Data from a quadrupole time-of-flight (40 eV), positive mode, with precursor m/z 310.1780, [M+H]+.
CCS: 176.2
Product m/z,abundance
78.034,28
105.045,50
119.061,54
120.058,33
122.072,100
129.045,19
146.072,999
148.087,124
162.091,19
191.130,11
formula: C16H19N7
smiles: N1(c2ncccn2)CCN(CCNc2ncccc2C#N)CC1
